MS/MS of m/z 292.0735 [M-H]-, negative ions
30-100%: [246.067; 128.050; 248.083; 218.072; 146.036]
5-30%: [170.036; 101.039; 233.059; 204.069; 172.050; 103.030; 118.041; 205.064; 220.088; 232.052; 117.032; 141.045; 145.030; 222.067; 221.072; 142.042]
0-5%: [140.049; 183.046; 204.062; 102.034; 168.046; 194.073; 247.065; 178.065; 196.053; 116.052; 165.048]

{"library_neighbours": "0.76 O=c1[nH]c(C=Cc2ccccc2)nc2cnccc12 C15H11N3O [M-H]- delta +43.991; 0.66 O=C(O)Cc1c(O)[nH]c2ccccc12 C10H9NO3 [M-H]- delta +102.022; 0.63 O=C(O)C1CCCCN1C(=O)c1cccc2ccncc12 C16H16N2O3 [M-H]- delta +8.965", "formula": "C16H11N3O3", "fragments": "248.083 C15H10N3O-, 246.067 C15H8N3O-, 218.072 C14H8N3-, 170.036 C9H4N3O-, 146.036 C7H4N3O-", "neutral_losses": "CO2 (carbon dioxide) to 248.083; CH2O2 (formic acid (or H2O + CO)) to 246.067", "smiles": "O=C(O)c1ccc(C=Cc2nc3cnccc3c(=O)[nH]2)cc1", "name": "4-(2-{4-oxo-3H,4H-pyrido[3,4-d]pyrimidin-2-yl}ethenyl)benzoic acid", "instrument": "Bruker timsTOF Pro 2", "collision_energy": "60 eV"}
